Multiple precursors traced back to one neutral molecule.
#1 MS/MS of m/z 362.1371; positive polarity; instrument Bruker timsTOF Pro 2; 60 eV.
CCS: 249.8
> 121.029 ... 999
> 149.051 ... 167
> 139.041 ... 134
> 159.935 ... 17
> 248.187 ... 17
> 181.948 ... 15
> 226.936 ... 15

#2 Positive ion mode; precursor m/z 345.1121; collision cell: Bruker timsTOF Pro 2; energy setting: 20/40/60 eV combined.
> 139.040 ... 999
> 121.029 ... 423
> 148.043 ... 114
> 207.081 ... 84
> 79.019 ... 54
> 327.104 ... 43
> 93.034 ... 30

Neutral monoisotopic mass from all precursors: 344.1033 from 362.1371 as [M+NH4]+; 344.1048 from 345.1121 as [M+H]+.
{"formula": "C14H20N2O6S", "fragments": "from the [M+H]+ precursor, 207.081 C7H15N2O3S+; 148.043 C5H10NO2S+; 139.040 C7H7O3+; 121.029 C7H5O2+; 79.019 C5H3O+", "smiles": "O=C(C1CCCN1S(C)(=O)=O)N(C)Cc1cc(C(=O)O)c(C)o1"}
